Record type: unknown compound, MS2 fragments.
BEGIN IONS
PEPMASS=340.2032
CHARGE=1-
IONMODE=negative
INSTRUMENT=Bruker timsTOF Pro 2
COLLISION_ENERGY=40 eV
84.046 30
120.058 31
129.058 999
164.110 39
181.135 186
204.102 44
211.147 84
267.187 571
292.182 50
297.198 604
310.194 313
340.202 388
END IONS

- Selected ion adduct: [M-H]-
- Neutral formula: C20H27N3O2
- Proposed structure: NC(=O)C1CCOC1CC1CCN(Cc2cccc3[nH]ccc23)CC1
